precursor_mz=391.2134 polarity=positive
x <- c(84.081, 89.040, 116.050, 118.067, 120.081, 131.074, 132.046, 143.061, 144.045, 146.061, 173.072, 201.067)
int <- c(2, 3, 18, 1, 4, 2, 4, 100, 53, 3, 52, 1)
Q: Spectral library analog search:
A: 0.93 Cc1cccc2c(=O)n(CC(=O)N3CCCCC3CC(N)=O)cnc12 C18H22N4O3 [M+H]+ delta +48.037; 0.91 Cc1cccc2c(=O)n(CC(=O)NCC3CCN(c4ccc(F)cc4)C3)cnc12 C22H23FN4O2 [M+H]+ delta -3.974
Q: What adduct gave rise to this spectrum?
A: [M+H]+
Q: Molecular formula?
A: C23H26N4O2
Q: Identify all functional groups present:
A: amide, aniline nitrogen, benzene ring, piperidine, pyrimidine
Q: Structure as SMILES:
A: Cc1ccccc1NC1CCN(C(=O)Cn2cnc3c(C)cccc3c2=O)CC1
Q: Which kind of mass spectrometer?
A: Bruker timsTOF Pro 2
Q: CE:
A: 60 eV
Q: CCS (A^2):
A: 189.6
